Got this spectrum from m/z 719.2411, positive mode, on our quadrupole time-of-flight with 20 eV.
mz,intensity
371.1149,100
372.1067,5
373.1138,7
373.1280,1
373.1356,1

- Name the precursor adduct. [2M+Na]+
- Anyone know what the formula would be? C16H20N4O3S
- Fragmentation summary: 371.1149 C16H20N4NaO3S+
